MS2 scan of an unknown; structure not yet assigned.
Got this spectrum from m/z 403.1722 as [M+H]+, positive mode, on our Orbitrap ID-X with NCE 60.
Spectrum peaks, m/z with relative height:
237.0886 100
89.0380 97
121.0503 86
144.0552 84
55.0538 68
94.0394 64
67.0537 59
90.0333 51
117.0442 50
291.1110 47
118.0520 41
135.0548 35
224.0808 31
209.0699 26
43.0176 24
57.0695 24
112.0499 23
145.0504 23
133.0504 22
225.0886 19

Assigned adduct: [M+H]+. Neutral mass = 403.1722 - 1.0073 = 402.1649 Da.
Exam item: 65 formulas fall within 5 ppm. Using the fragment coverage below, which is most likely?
C16H24F2N6O2S -0.1 ppm, 94%
C18H22N6O5 -0.6 ppm, 95%
C12H23N10O4P +2.0 ppm, 100%
C19H23FN6OS +2.8 ppm, 100%
C19H18N10O -3.9 ppm, 100%
Tie-break: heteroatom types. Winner C19H18N10O (-3.9 ppm, RDBE 16); runner-up C12H23N10O4P needs more element kinds.
Explained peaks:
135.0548 C7H7N2O+, loss of C12H12N8
118.0520 C7H6N2+, loss of C12H13N8O
117.0442 C7H5N2+, loss of C12H14N8O
94.0394 C4H4N3+, loss of C15H15N7O
90.0333 C6H4N+, loss of C13H15N9O
67.0537 C5H7+, loss of C14H12N10O
55.0538 C4H7+, loss of C15H12N10O
Fragmentation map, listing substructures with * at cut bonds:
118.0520 *c1ccc2cn[nH]c2c1
117.0442 *c1ccc2cn[nH]c2c1
So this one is GCN2-IN-1, C19H18N10O, with SMILES c1nn(C2CCOCC2)cc1Nc1ncc2nnn(-c3ccc4cn[nH]c4c3)c2n1.
